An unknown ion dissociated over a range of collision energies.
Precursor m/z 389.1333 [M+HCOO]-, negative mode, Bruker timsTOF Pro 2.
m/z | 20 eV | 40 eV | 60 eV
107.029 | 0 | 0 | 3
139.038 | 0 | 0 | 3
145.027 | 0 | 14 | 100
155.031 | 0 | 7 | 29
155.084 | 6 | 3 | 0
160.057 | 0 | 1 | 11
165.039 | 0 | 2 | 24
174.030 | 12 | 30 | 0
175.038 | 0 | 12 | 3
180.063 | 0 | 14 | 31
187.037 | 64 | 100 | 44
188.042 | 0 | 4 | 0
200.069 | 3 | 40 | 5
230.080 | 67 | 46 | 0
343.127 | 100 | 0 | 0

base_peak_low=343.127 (C16H18F3N2O3-); base_peak_high=145.027 (C7H4F3-)
Formula: C16H19F3N2O3
Smiles: O=C(NC1CCOC1)N1CCOC(c2ccc(C(F)(F)F)cc2)C1
